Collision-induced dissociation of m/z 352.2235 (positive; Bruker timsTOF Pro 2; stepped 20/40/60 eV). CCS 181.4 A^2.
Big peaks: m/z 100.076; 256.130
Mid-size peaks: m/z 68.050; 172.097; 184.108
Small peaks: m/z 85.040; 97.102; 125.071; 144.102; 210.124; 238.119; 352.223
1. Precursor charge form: [M+H]+
2. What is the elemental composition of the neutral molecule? C18H29N3O4
3. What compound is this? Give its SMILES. O(C1CCCC(C)C1)C(C)C(=O)N1CC(OC)CC1c1nnc(C)o1
